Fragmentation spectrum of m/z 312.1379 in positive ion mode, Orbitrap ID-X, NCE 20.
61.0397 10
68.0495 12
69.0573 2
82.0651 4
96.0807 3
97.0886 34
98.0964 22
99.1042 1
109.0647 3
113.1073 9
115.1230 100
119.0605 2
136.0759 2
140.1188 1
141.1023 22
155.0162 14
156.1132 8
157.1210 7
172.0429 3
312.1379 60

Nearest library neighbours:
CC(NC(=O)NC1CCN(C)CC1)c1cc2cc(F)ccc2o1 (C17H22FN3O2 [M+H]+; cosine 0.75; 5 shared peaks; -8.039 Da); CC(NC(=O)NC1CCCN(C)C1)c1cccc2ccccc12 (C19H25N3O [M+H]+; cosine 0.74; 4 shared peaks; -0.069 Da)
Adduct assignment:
[M+H]+
Possible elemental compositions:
C14H18F5NO (-0.7 ppm), C14H21N3O3S (+0.8 ppm), C12H23FNO5P (+2.7 ppm), C11H22FN3O4S (-2.8 ppm); 18 CHNOPSFCl formulas within 5 ppm
Elemental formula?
C14H21N3O3S
Elemental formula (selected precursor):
C14H22N3O3S+
Which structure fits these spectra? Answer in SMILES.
C1CCCCN(NC(=O)NS(=O)(=O)c2ccc(C)cc2)C1
Chemical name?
tolazamide
